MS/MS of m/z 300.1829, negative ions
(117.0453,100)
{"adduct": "[M-H]-", "formula": "C16H23N5O", "precursor_ion": "C16H22N5O-", "fragments": "117.0453 C7H5N2-", "groups": "amide; tertiary amine; pyridine; piperazine", "smiles": "N(CC(C)N1CCN(C)CC1)C(=O)c1ccc2cc[nH]c2n1", "instrument": "Orbitrap ID-X", "collision_energy": "NCE 60%"}
